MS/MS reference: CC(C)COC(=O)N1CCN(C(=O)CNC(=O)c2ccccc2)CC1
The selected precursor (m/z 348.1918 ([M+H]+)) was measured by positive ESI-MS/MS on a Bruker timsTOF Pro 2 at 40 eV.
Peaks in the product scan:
77.0388; 14
87.0919; 42
105.0338; 100
131.0820; 4
134.0600; 4
187.1441; 2
199.1444; 2
CCS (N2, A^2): 186.4
